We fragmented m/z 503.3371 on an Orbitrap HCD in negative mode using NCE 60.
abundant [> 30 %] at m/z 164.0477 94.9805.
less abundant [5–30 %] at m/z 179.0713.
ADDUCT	[M-H]-
NEUTRAL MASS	504.3451
CANDIDATE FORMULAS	C24H49FN6S2 (-0.1 ppm), C30H48O6 (-1.4 ppm), C27H49FO7 (-3.7 ppm), C26H49F5OS (+3.9 ppm), C26H44N6O4 (+3.9 ppm); 35 CHNOPSFCl formulas within 5 ppm
FORMULA	C30H48O6
NP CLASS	Terpenoids / Triterpenoids / Ursane and Taraxastane triterpenoids
SMILES	CC1CCC2(C(=O)O)CCC3(C)C(=CCC4C5(C)CC(O)C(O)C(C)(CO)C5CCC43C)C2C1(C)O
NAME	Myrianthic acid
REPORTED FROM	Rubus coreanus, Rosa laevigata, Myrianthus arboreus and others
